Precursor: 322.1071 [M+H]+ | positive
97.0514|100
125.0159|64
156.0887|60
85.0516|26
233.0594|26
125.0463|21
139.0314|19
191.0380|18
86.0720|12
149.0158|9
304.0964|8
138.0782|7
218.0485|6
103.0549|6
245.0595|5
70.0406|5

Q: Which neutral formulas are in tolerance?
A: C14H16ClN5O2 (+1.8 ppm), C9H16ClF4N5O (+5.8 ppm), C10H22F2NO4PS (+7.2 ppm), C11H20ClN5O2S (-8.7 ppm); 61 CHNOPSFCl formulas within 10 ppm
Q: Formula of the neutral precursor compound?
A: C14H16ClN5O2
Q: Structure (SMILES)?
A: C(Cc1ccc(Cl)cc1)C(=O)Nc1ncn(CC(=O)NC)n1
Q: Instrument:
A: Bruker timsTOF Pro 2
Q: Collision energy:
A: 40 eV
Q: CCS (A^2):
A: 171.1
